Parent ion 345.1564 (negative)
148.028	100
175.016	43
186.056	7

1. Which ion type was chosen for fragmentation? [M-H]-
2. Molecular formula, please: C17H22N4O4
3. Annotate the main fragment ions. 175.016 C8H3N2O3-, 148.028 C7H4N2O2-
4. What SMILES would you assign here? CN(C)C(=O)N1CCC(C(=O)Nc2ccc3c(c2)oc(=O)n3C)CC1
5. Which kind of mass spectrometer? Bruker timsTOF Pro 2
6. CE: 60 eV
7. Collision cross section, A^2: 203.7
